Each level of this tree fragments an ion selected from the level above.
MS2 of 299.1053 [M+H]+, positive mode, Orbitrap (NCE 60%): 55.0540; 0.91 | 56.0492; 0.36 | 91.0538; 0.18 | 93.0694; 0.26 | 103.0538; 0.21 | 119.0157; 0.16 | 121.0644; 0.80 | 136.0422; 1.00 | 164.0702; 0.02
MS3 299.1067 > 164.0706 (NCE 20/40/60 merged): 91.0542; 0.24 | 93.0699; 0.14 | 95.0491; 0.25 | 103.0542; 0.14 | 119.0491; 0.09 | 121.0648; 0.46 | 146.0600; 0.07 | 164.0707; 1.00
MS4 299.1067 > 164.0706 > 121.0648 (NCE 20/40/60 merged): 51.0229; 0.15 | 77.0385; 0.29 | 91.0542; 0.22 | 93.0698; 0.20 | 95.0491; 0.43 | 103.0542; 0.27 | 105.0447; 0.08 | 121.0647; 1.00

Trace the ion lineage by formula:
C13H19N2O4S+ -(C4H9NO2S)-> C9H10NO2+ -(CHNO)-> C8H9O+
Formula: C13H18N2O4S
Smiles: O=C(NCCc1ccc(O)cc1)NC1CCS(=O)(=O)C1
